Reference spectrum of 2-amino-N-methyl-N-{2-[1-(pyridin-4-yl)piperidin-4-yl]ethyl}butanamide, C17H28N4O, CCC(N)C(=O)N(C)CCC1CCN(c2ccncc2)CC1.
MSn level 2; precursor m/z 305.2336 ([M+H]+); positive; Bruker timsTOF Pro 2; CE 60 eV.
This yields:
95.0600	318
107.0608	999
108.0692	331
121.0772	386
133.0765	431
147.0934	461
175.1238	478
189.1384	758
CCS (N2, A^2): 175.4
